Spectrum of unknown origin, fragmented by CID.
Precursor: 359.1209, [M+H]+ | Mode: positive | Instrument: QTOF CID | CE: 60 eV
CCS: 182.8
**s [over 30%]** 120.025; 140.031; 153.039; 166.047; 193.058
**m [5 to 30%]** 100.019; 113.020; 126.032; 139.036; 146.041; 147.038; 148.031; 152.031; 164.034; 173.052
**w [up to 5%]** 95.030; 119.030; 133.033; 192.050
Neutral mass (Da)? 358.1129. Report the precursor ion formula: C19H17F2N2O3+. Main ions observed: 193.058 C10H7F2N2+, 113.020 C6H3F2+. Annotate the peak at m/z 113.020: C6H3F2+. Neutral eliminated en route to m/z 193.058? C9H10O3. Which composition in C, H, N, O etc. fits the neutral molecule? C19H16F2N2O3. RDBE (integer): 12. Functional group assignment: benzene ring; pyrazole; aryl fluoride. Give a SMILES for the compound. Fc1cccc(F)c1-n1ccc(COc2ccc3c(c2)OCCCO3)n1.
